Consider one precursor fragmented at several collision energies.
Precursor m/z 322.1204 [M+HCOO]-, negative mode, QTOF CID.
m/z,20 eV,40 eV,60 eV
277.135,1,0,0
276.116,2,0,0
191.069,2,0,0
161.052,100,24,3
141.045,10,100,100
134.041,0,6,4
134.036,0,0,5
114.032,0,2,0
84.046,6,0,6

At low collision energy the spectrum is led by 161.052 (C9H6FN2-); at high energy, 141.045 (C9H5N2-) takes over.
Fragmentation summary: 161.052 C9H6FN2-, 141.045 C9H5N2-
Anyone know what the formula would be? C14H16FN3O2
Identity: (2R,3S)-4-[(4-cyano-3-fluorophenyl)methyl]-2-methylmorpholine-3-carboxamide
Which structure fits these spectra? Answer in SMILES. CC1OCCN(Cc2ccc(C#N)c(F)c2)C1C(N)=O
